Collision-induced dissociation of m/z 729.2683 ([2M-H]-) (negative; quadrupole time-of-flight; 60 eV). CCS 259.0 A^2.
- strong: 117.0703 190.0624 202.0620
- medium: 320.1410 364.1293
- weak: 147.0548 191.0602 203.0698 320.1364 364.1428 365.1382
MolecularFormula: C20H19N3O4
In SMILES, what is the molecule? Cn1c(=O)[nH]c2ccc(C(=O)N3CC(C(=O)O)C(c4ccccc4)C3)cc21
